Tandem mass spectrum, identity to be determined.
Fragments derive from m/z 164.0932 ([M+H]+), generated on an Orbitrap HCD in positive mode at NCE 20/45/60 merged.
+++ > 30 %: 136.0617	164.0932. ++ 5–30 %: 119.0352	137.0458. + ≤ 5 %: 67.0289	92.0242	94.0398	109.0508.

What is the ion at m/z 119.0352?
C5H3N4+
MolecularFormula:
C7H9N5
State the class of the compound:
Purines and purine derivatives
Identify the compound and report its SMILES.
CCn1cnc2c(N)ncnc21
What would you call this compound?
9-Ethyladenine
